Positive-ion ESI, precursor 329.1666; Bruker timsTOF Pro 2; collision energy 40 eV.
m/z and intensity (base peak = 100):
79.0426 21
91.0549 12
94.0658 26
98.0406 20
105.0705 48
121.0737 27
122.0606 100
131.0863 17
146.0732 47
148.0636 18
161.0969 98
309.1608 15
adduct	[M+H]+
formula	C19H21FN2O2
smiles	COc1cc(C2(C(=O)NC(C)c3ccncc3F)CC2)ccc1C
